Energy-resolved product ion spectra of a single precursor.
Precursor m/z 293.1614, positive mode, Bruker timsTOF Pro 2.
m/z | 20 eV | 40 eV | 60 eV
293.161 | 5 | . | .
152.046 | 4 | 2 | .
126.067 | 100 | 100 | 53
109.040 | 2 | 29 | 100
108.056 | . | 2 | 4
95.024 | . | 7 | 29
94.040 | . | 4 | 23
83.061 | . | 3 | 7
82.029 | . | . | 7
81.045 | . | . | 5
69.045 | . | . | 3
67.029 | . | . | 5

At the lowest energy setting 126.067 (C5H8N3O+) is the base peak; at the highest, 109.040 (C5H5N2O+) is.
{"adduct": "[M+H]+", "fragments": "126.067 C5H8N3O+; 109.040 C5H5N2O+; 95.024 C4H3N2O+; 94.040 C4H4N3+", "formula": "C14H20N4O3", "smiles": "c1cc(NC(=O)NC2CCOC(C3CC3)C2)nc(OC)n1"}
